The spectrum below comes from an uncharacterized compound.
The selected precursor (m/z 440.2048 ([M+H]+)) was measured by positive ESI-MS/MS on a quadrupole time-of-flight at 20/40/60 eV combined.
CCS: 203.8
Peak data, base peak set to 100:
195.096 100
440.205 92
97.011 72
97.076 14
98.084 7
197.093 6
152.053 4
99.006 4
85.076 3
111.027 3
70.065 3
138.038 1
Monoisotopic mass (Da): 439.1963. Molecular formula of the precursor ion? C21H34N3O3S2+. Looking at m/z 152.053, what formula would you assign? C8H10NS+. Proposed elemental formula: C21H33N3O3S2. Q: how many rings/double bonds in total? 7. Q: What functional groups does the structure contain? amide; tertiary amine; piperazine; thiophene. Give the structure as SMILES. O=C(CN1CCN(Cc2ccsc2)CC1)N(C1CCCCC1)C1CCS(=O)(=O)C1.
